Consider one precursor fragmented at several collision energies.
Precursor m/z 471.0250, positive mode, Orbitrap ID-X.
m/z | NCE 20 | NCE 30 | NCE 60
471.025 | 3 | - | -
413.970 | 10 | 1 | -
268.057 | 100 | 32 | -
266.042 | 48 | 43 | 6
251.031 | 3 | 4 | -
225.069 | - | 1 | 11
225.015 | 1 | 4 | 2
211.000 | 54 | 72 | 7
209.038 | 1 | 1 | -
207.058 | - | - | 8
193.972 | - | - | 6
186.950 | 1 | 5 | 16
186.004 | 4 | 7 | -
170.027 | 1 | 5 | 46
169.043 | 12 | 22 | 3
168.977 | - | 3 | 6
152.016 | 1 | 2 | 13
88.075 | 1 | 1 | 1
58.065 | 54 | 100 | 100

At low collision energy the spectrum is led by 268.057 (C11H14N3OS2+); at high energy, 58.065 (C3H8N+) takes over.
{"adduct": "[M+H]+", "fragments": "268.057 C11H14N3OS2+; 266.042 C11H12N3OS2+; 211.000 C8H7N2OS2+; 186.950 C5H4BrN2O+; 169.043 C7H9N2OS+; 152.016 C7H6NOS+; 58.065 C3H8N+", "formula": "C16H19BrN6O2S2", "smiles": "N(C(=O)c1c(Br)cnn1C)C(=S)Nc1sc2c(c1C(N)=O)CCN(CC)C2"}
